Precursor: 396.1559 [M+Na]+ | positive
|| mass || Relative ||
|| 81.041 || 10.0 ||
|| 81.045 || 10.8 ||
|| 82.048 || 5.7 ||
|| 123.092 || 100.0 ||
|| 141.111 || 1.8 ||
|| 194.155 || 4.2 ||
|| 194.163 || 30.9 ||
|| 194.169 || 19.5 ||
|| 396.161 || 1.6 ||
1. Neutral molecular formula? C19H24ClN5O
2. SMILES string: CCCN(Cc1ccn(C(C)C)n1)Cc1nnc(-c2ccccc2Cl)o1
3. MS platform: Bruker timsTOF Pro 2
4. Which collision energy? 40 eV
5. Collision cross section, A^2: 198.1
